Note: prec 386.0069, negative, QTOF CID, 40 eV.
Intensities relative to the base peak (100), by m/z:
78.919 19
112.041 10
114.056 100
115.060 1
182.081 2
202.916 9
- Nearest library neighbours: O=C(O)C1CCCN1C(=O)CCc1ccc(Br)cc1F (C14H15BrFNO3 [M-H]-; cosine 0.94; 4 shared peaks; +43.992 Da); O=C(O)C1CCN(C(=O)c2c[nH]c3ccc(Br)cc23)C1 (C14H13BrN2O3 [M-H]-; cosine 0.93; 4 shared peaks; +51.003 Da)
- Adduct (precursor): [M-H]-
- Neutral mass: 387.0140
- What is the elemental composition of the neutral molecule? C15H18BrNO4S
- Fragment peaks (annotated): 202.916 C6H4BrOS-; 114.056 C5H8NO2-; 112.041 C5H6NO2-; 78.919 Br-
- Neutral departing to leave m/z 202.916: C9H13NO3
- Informative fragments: 78.919 = bromide
- What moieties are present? carboxylic acid, amide, benzene ring, pyrrolidine, aryl bromide
- SMILES: O=C(O)C1CCN(C(=O)CCCS(=O)c2ccc(Br)cc2)C1
